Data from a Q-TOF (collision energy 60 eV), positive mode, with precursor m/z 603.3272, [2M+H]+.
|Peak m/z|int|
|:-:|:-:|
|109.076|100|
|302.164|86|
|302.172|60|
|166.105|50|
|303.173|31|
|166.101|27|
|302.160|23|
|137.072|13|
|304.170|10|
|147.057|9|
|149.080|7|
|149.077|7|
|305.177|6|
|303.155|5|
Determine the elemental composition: C17H20FN3O. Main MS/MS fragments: 166.101 C10H13FN+, 149.077 C10H10F+, 109.076 C6H9N2+. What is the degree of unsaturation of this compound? 9. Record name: 2-(3,5-dimethyl-1H-pyrazol-4-yl)-1-(6-fluoro-1-methyl-1,2,3,4-tetrahydroisoquinolin-2-yl)ethan-1-one. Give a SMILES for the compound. Cc1n[nH]c(C)c1CC(=O)N1CCc2cc(F)ccc2C1C.
